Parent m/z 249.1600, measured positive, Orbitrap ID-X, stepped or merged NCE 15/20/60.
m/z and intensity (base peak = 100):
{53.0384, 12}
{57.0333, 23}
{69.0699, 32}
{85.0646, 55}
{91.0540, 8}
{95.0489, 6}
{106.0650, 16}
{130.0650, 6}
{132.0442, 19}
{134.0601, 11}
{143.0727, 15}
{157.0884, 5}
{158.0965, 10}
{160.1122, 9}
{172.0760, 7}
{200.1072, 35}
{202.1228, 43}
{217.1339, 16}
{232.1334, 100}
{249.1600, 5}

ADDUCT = [M+H]+
NEUTRAL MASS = 248.1525
FRAGMENTS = 232.1334 C14H18NO2+, 202.1228 C13H16NO+, 85.0646 C5H9O+
FORMULA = C14H20N2O2
SMILES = COC1(CC(=O)Nc2cccc(CN)c2)CCC1
